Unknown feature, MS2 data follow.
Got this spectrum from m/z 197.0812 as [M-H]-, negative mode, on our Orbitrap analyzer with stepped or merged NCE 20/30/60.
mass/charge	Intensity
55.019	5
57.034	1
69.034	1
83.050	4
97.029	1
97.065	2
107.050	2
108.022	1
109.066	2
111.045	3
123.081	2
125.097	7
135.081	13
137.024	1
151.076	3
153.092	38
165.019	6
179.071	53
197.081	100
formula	C10H14O4
smiles	CC1=C(CCCCC(=O)O)COC1=O
